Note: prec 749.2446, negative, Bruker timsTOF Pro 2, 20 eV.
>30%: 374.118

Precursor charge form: [2M-H]-
Which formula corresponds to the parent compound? C18H21N3O4S
Looking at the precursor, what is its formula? C36H41N6O8S2-
Number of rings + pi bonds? 10
